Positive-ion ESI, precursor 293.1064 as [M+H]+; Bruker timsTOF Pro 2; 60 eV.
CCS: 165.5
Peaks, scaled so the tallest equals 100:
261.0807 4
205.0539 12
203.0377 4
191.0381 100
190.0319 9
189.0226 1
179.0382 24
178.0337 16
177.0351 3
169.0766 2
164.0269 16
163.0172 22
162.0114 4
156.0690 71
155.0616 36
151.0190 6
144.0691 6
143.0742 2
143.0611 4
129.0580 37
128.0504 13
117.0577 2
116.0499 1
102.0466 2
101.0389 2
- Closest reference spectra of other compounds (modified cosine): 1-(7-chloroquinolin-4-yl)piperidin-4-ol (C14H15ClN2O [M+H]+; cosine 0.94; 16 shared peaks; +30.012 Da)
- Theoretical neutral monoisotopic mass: 292.0979
- Empirical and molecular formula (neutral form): C15H17ClN2O2
- Determine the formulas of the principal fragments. 191.0381 C10H8ClN2+; 179.0382 C9H8ClN2+; 164.0269 C9H7ClN+; 156.0690 C10H8N2+; 129.0580 C9H7N+
- Putative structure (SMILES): c12cc(Cl)ccc1nccc2N1CCC(O)C(CO)C1
